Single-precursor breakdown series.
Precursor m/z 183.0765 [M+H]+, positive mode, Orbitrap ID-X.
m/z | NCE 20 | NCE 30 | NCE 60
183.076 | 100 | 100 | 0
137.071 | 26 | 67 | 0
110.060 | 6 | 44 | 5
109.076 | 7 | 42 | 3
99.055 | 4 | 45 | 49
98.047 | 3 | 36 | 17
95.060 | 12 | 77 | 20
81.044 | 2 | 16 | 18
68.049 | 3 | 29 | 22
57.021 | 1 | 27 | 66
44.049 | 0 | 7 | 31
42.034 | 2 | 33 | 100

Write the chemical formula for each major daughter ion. 137.071 C7H9N2O+; 109.076 C6H9N2+; 99.055 C4H7N2O+; 98.047 C4H6N2O+; 95.060 C5H7N2+; 81.044 C4H5N2+. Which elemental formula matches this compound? C8H10N2O3. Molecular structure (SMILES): Cn1cc(OC2(C(=O)O)CC2)cn1.
